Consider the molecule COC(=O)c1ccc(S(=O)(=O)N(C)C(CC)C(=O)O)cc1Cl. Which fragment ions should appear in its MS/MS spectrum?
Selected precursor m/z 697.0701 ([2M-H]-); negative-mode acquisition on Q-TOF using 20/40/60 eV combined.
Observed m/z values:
mz;height;ion
141.011;4;C7H6ClO-
169.006;4;C8H6ClO2-
185.001;14;
198.033;7;
232.968;40;C8H6ClO4S-
261.995;18;C9H9ClNO4S-
348.031;100;C13H15ClNO6S-
CCS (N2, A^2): 236.2
